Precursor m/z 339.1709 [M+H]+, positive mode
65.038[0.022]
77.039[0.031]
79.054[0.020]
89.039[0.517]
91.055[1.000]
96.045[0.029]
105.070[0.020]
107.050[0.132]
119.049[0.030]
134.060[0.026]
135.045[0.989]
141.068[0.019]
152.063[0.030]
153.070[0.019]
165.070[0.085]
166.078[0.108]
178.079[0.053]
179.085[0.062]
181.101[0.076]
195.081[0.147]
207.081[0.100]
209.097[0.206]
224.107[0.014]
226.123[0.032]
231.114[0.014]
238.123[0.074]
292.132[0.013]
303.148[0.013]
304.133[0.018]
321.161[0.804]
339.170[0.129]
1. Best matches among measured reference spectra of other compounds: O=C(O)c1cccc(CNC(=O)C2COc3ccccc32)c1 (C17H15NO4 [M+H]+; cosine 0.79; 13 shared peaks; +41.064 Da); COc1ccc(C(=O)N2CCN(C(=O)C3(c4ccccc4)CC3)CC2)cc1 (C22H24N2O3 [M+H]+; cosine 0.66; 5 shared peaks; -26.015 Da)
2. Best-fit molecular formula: C20H22N2O3
3. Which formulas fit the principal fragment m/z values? 321.161 C20H21N2O2+; 135.045 C8H7O2+; 107.050 C7H7O+; 91.055 C7H7+; 89.039 C7H5+
4. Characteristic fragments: 91.055 = benzyl/tropylium; 77.039 = phenyl
5. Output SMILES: O=C(NCC1CC(=O)N(Cc2ccccc2)C1)c1cccc(CO)c1
6. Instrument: Bruker timsTOF Pro 2
7. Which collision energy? 20/40/60 eV combined
8. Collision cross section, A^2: 179.1
